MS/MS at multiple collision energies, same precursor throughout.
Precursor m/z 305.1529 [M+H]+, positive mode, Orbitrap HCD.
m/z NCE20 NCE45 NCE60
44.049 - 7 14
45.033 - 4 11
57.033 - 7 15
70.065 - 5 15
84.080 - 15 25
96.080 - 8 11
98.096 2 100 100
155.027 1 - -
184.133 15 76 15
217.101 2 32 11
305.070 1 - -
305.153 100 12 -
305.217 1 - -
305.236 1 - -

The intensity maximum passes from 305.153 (C13H25N2O4S+) at low energy to 98.096 (C6H12N+) at high energy.
{"fragments": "217.101 C9H17N2O2S+; 184.133 C10H18NO2+; 98.096 C6H12N+; 96.080 C6H10N+; 84.080 C5H10N+; 70.065 C4H8N+; 57.033 C3H5O+; 45.033 C2H5O+", "formula": "C13H24N2O4S", "smiles": "O1CCOC(CN2CCCC(NS(=O)(=O)C3CC3)C2)C1", "name": "N-{1-[(1,4-dioxan-2-yl)methyl]piperidin-3-yl}cyclopropanesulfonamide"}
